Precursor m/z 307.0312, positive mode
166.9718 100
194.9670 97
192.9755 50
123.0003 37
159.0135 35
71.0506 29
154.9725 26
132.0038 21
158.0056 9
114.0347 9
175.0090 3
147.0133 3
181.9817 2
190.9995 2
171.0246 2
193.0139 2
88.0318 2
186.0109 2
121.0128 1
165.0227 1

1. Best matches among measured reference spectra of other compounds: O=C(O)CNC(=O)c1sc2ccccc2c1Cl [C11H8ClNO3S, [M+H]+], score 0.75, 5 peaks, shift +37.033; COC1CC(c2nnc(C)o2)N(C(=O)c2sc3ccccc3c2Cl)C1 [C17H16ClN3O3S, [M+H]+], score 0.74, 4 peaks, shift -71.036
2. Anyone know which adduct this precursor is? [M+H]+
3. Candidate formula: C14H11ClN2O2S
4. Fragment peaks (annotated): 166.9718 C8H4ClS+, 132.0038 C8H4S+, 71.0506 C4H7O+
5. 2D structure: Clc1c(-c2nnc(C3CCCO3)o2)sc2ccccc12
6. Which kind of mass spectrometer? Bruker timsTOF Pro 2
7. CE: 60 eV
8. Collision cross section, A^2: 165.5
